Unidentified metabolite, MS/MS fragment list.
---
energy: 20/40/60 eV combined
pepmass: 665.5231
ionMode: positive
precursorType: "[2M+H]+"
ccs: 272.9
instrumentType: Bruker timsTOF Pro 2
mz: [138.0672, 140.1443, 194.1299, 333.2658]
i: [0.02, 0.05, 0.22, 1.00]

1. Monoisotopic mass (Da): 332.2576
2. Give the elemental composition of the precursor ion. C38H65N8O2+
3. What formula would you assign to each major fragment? 333.2658 C19H33N4O+, 194.1299 C10H16N3O+, 140.1443 C9H18N+
4. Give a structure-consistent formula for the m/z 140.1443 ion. C9H18N+
5. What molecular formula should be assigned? C19H32N4O
6. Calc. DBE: 6
7. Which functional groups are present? urea; piperidine; pyrazole
8. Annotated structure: CCc1c(NC(=O)N2CCC(C)C3(CCC3)C2)cnn1CC(C)C
9. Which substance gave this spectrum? N-[5-ethyl-1-(2-methylpropyl)-1H-pyrazol-4-yl]-9-methyl-6-azaspiro[3.5]nonane-6-carboxamide
